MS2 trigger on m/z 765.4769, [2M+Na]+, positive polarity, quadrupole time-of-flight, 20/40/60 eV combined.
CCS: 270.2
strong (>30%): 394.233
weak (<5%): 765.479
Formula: C19H29N7O
Precursor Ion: C38H58N14NaO2+
